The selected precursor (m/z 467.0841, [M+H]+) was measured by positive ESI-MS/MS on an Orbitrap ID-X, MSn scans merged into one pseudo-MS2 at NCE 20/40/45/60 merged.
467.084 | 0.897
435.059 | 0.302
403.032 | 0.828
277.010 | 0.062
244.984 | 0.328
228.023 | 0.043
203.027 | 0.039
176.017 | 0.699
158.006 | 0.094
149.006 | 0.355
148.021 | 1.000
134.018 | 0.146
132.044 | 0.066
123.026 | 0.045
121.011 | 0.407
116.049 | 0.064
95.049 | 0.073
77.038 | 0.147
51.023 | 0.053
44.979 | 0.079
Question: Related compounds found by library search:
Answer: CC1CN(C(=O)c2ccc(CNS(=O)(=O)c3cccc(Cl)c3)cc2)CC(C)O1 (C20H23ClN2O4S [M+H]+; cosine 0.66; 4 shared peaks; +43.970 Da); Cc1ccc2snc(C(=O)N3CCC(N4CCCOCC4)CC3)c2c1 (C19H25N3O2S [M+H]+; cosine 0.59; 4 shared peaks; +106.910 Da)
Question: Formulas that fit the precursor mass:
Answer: C22H18N4O4S2 (-0.3 ppm), C11H24Cl2F4N6OS2 (+0.4 ppm), C11H20F6N4O5S2 (-2.4 ppm); 232 CHNOPSFCl formulas within 5 ppm
Question: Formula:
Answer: C22H18N4O4S2
Question: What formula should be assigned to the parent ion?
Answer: C22H19N4O4S2+
Question: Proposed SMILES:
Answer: COC(=O)Nc1sc(-c2nc(-c3ccccc3)c(NC(=O)OC)s2)nc1-c1ccccc1
